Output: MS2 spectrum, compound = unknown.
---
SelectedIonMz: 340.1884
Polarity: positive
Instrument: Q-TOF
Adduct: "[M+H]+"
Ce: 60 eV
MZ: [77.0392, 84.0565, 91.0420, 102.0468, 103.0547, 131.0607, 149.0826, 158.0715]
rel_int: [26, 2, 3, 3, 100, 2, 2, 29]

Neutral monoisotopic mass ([M+H]+): 340.1884 - 1.0073 = 339.1811 Da
Taking C17H21N7O from the 33 candidates at 10 ppm (+1.1 ppm error, RDBE 11).
Top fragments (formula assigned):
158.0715 C9H8N3+, loss of C8H14N4O
77.0392 C6H5+, loss of C11H17N7O; phenyl
Annotated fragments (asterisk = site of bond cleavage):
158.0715 *Cc1cnn(-c2ccccc2)n1
77.0392 *c1ccccc1
The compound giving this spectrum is 4-{[(2S,4R)-4-methoxy-2-(3-methyl-1H-1,2,4-triazol-5-yl)pyrrolidin-1-yl]methyl}-2-phenyl-2H-1,2,3-triazole, C17H21N7O, SMILES COC1CC(c2nc(C)n[nH]2)N(Cc2cnn(-c3ccccc3)n2)C1.
